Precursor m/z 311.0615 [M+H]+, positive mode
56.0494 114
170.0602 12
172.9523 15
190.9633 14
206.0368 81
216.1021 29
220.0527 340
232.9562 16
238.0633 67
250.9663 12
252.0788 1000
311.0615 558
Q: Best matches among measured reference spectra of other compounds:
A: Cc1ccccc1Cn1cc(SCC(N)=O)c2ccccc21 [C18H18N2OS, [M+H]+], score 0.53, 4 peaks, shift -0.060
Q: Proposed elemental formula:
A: C14H15ClN2O2S
Q: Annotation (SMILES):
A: COC(=O)C1=C(C)N(C)C(=S)NC1c1ccccc1Cl
Q: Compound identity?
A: methyl 4-(2-chlorophenyl)-1,6-dimethyl-2-thioxo-1,2,3,4-tetrahydro-5-pyrimidinecarboxylate
Q: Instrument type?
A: Orbitrap ID-X
Q: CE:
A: NCE 20%
